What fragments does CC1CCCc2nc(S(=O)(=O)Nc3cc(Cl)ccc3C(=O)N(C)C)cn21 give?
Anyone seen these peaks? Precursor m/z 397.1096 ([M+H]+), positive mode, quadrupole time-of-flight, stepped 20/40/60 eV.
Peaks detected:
# mid-size peaks (5-30%)
96.0812 137.1077 165.0217 181.0165 193.0168 199.0568 246.0431
# big peaks (above 30% of base peak)
232.0275 233.0351 288.0903 352.0522 397.1102
Ion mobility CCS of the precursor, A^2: 189.7
